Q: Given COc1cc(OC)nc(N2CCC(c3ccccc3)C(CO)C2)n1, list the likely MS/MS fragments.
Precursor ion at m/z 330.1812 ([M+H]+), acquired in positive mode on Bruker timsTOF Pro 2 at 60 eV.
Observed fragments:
139.0507 <1.00>(C6H7N2O2+) 91.0548 <0.51>(C7H7+) 115.0547 <0.44>(C9H7+) 182.0934 <0.41>(C8H12N3O2+) 178.0618 <0.37>(C8H8N3O2+) 166.0617 <0.31>(C7H8N3O2+) 168.0771 <0.30>(C7H10N3O2+) 128.0629 <0.29>(C10H8+) 129.0704 <0.26>(C10H9+) 117.0704 <0.25>(C9H9+) 83.0612 <0.17>(C4H7N2+) 83.0250 <0.16> 100.0397 <0.13> 69.0456 <0.12> 192.0772 <0.12>(C9H10N3O2+) 208.1085 <0.11>(C10H14N3O2+)
Ion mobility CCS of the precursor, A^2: 177.4
